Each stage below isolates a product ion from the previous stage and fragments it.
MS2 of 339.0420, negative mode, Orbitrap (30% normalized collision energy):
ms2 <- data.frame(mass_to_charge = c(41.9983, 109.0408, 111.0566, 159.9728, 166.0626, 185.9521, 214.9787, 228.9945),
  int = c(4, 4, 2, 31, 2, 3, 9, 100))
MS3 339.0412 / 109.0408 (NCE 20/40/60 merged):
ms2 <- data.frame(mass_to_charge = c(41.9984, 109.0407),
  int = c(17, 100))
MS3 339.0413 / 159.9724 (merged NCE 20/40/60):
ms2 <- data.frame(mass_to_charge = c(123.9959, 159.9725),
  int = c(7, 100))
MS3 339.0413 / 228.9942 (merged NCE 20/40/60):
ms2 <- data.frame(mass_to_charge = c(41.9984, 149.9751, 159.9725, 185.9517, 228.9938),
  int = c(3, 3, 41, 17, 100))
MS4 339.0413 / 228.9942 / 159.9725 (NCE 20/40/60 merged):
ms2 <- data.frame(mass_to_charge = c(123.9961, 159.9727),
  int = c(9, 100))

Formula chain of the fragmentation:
C14H13Cl2N4O2-, minus C9H8Cl2N2O gives C5H5N2O-
C14H13Cl2N4O2-, minus C8H9N3O2 gives C6H4Cl2N-
C14H13Cl2N4O2-, minus C5H6N2O gives C9H7Cl2N2O-, minus C3H3NO gives C6H4Cl2N-
1. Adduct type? [M-H]-
2. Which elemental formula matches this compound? C14H14Cl2N4O2
3. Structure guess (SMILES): Cc1noc(C2CN(CC(=O)Nc3ccc(Cl)c(Cl)c3)C2)n1
